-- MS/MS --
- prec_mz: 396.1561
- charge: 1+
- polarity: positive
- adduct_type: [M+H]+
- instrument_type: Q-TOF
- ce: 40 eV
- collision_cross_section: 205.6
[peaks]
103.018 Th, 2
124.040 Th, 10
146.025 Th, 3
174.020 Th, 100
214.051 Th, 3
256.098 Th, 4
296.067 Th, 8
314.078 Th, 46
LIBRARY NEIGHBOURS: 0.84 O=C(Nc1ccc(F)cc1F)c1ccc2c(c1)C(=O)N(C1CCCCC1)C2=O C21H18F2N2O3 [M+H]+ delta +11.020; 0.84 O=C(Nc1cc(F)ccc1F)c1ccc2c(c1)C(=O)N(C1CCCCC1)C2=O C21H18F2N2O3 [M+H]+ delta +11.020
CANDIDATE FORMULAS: C21H21N3O5 (+1.8 ppm), C12H28F2N3O5PS (+8.3 ppm), C17H22F5N3S (+8.5 ppm), C15H19F2N9S (+9.1 ppm); 128 CHNOPSFCl formulas within 10 ppm
FORMULA: C21H21N3O5
FRAGMENTS: 314.078 C15H12N3O5+; 174.020 C9H4NO3+; 124.040 C6H6NO2+
SMILES: O=C1NC(=O)C2CN(C(=O)c3ccc4c(c3)C(=O)N(C3CCCCC3)C4=O)CC12
